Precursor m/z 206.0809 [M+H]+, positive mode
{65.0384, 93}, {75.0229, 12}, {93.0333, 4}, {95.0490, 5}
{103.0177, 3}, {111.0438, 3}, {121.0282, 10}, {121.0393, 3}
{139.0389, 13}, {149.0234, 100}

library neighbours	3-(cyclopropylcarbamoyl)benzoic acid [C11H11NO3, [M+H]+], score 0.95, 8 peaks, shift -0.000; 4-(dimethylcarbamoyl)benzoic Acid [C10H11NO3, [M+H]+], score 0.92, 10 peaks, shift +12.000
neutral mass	205.0739
formula	C11H11NO3
smiles	O=C(O)c1ccc(C(=O)NC2CC2)cc1
instrument	Orbitrap ID-X, MSn scans merged into one pseudo-MS2
collision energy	stepped or merged NCE 15/20/40/60
